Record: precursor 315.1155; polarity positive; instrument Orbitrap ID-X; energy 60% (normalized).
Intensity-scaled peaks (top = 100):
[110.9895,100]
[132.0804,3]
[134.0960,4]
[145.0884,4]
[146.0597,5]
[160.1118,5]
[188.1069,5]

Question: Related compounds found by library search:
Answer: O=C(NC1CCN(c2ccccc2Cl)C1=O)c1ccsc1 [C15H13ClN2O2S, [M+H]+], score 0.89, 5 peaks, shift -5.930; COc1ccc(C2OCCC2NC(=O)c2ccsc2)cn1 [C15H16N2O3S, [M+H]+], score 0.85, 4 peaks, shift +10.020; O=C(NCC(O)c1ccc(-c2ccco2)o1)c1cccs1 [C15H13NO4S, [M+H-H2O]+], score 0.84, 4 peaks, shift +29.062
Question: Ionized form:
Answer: [M+H]+
Question: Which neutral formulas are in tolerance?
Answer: C12H19ClN6S (+0.6 ppm), C17H18N2O2S (-2.1 ppm), C25H14 (-4.2 ppm); 26 CHNOPSFCl formulas within 5 ppm
Question: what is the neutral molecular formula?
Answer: C17H18N2O2S
Question: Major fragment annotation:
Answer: 188.1069 C12H14NO+; 160.1118 C11H14N+; 110.9895 C5H3OS+
Question: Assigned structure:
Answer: Cc1cc(C)cc(N2CCC(NC(=O)c3cccs3)C2=O)c1
Question: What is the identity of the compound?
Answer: N-[1-(3,5-dimethylphenyl)-2-oxopyrrolidin-3-yl]thiophene-2-carboxamide
